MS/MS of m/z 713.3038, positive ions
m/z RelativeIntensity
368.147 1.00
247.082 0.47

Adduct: [2M+Na]+
Formula: C19H23NO5
Instrument: Bruker timsTOF Pro 2
Collision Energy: 20/40/60 eV combined
Ccs: 253.6
